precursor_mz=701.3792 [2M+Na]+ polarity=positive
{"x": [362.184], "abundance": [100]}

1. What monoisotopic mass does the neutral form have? 339.1947
2. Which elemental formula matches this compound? C20H25N3O2
3. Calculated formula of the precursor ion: C40H50N6NaO4+
4. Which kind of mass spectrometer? Bruker timsTOF Pro 2
5. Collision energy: 40 eV
6. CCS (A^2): 275.2
